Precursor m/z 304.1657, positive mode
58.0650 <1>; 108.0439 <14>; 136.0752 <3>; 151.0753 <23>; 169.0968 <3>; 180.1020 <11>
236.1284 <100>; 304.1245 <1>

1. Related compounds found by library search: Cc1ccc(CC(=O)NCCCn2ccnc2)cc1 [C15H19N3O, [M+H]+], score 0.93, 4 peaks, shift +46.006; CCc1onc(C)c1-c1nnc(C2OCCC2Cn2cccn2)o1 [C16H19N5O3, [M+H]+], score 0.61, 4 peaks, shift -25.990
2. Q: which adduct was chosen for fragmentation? [M+H]+
3. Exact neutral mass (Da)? 303.1583
4. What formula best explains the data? C16H21N3O3
5. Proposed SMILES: COc1ccc(CC(=O)NCCCn2ccnc2)cc1OC
6. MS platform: Orbitrap ID-X
7. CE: 30% (normalized)
